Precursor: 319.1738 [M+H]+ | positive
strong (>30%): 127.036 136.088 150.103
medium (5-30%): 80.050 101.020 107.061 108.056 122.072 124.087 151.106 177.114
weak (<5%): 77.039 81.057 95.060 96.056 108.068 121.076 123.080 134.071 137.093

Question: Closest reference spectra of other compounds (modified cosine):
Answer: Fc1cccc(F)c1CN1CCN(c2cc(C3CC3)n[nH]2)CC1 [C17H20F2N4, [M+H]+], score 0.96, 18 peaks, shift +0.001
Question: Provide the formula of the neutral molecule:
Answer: C17H20F2N4
Question: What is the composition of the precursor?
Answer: C17H21F2N4+
Question: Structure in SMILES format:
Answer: Fc1ccc(CN2CCN(c3cc(C4CC4)n[nH]3)CC2)cc1F
Question: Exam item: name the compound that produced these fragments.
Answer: 1-(3-cyclopropyl-1H-pyrazol-5-yl)-4-[(3,4-difluorophenyl)methyl]piperazine
Question: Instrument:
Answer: Bruker timsTOF Pro 2
Question: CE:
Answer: 60 eV
Question: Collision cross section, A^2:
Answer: 173.6
